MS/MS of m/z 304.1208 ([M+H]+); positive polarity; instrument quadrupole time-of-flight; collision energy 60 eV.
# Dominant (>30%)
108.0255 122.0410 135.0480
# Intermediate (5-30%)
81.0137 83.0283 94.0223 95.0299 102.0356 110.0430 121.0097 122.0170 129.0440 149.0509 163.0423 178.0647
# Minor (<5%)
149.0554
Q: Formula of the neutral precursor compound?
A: C14H14FN5O2
Q: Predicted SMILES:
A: Cc1nnnn1-c1ccc(C(=O)N2C3COCC2C3)c(F)c1
